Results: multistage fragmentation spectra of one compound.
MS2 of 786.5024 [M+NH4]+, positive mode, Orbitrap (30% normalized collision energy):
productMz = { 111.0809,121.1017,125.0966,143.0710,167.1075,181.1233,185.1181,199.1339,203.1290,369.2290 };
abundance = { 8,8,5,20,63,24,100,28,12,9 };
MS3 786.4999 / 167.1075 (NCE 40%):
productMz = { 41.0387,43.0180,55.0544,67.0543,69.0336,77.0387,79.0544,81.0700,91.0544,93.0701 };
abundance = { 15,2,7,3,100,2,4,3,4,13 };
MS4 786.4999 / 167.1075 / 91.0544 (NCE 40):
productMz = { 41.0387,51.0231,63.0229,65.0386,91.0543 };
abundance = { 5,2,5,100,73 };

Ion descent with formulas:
C41H72NO13+, minus C31H57NO11 gives C10H15O2+, minus C3H8O2 gives C7H7+
1. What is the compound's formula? C41H68O13
2. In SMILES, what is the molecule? CCC(O)CC1CCC(C(C)C(=O)OC(C)CC2CCC(C(C)C(=O)OC(C)CC3CCC(C(C)C(=O)OC(C)CC4CCC(C(C)C(=O)O)O4)O3)O2)O1
